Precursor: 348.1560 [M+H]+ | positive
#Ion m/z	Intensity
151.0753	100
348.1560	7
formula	C17H21N3O5
fragments	151.0753 C9H11O2+
smiles	CCOC(=O)c1cc(C(=O)NCc2cc(OC)cc(OC)c2)nn1C
instrument	Orbitrap ID-X
collision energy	15% (normalized)
